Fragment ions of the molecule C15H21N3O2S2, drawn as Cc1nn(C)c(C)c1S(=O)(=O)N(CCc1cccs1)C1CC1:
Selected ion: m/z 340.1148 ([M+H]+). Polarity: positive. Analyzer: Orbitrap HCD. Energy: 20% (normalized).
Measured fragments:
M/Z	rel. int.
340.1144	76
271.0570	32
242.0956	835
173.0376	999
166.0681	33
111.0258	131
70.0647	29
